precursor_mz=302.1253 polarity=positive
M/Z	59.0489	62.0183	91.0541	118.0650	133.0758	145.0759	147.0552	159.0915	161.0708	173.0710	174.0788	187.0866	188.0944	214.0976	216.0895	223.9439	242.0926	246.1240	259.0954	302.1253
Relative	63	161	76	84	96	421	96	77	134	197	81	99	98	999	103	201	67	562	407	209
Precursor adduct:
[M+H]+
Possible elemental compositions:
C14H15N5O3 (+1.8 ppm), C12H17F2N5S (+2.5 ppm), C11H19ClF3N3O (+3.8 ppm); 17 CHNOPSFCl formulas within 5 ppm
What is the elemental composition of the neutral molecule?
C14H15N5O3
Elucidated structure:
COCCNC(=O)c1nnn2c1c(=O)[nH]c1cc(C)ccc12
Assigned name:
N-(2-METHOXYETHYL)-7-METHYL-4-OXO-4H,5H-[1,2,3]TRIAZOLO[1,5-A]QUINOXALINE-3-CARBOXAMIDE
MS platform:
Orbitrap ID-X, MSn scans merged into one pseudo-MS2
Energy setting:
NCE 20/30/40/60 merged
